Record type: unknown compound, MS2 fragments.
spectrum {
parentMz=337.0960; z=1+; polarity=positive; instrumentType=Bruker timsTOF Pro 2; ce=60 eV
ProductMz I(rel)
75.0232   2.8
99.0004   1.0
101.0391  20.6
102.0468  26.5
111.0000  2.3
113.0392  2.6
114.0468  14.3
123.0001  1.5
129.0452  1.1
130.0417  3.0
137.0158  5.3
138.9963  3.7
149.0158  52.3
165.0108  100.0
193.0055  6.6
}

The [M+H]+ assignment implies a neutral mass of 337.0960 - 1.0073 = 336.0887 Da.
Considering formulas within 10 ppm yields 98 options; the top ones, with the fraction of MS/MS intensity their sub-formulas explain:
C12H18FN2O6P +0.2 ppm, 95%
C16H17ClN2O4 +3.1 ppm, 98%
C15H17N2O5P +3.6 ppm, 98%
C13H19F2N2O2PS +4.3 ppm, 100%
Tie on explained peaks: C16H17ClN2O4 vs C13H19F2N2O2PS. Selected C16H17ClN2O4 at +3.1 ppm, RDBE 9.
So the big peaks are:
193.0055 C10H6ClO2+, loss of C6H12N2O2
165.0108 C9H6ClO+, loss of C7H12N2O3
149.0158 C9H6Cl+, loss of C7H12N2O4
137.0158 C8H6Cl+, loss of C8H12N2O4
114.0468 C9H6+, loss of C7H12ClN2O4
102.0468 C8H6+, loss of C8H12ClN2O4
101.0391 C8H5+, loss of C8H13ClN2O4
Match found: C16H17ClN2O4 / CNC(=O)C1CN(C(=O)C2=Cc3cc(Cl)ccc3OC2)CCO1
